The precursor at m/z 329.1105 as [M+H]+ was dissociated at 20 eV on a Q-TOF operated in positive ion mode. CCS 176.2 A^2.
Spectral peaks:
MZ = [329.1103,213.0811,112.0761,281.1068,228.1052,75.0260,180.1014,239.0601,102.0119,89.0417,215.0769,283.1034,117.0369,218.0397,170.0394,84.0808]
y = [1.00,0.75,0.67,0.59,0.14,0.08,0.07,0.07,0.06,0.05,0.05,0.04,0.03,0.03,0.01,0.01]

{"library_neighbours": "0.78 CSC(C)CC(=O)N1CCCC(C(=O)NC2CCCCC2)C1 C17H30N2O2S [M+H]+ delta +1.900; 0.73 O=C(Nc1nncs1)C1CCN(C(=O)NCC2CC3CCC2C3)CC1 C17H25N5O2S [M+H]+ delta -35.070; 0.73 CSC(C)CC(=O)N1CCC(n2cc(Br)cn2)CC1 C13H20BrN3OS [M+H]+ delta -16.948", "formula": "C13H20N4O2S2", "fragments": "281.1068 C12H17N4O2S+, 213.0811 C8H13N4OS+, 112.0761 C6H10NO+", "neutral_losses": "CH4S (methanethiol) to 281.1068", "rdbe": "6", "smiles": "CSC(C)CC(=O)N1CCC(C(=O)Nc2nncs2)CC1"}
